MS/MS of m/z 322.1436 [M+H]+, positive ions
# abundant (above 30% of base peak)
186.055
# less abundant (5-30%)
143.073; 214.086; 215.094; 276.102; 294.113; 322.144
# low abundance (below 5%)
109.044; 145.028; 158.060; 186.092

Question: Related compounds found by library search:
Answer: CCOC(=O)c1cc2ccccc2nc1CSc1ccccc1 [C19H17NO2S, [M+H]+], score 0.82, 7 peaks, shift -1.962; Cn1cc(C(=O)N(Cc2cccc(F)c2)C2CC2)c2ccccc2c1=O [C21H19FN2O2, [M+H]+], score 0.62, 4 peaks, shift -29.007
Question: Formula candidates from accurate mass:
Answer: C20H19NO3 (-0.5 ppm), C8H19F4N7S (+1.4 ppm), C15H20ClN5O (+2.1 ppm), C13H19N7OS (-2.7 ppm), C15H28ClNS2 (+3.6 ppm); 22 CHNOPSFCl formulas within 5 ppm
Question: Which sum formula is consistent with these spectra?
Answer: C20H19NO3
Question: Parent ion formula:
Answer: C20H20NO3+
Question: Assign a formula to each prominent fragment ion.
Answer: 294.113 C18H16NO3+; 276.102 C18H14NO2+; 215.094 C13H13NO2+; 214.086 C13H12NO2+; 186.055 C11H8NO2+; 158.060 C10H8NO+; 143.073 C10H9N+
Question: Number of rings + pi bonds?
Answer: 12
Question: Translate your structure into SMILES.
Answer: CCOC(=O)c1cc2ccccc2nc1COc1ccccc1C
Question: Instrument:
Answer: Orbitrap ID-X
Question: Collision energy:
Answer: 30% (normalized)
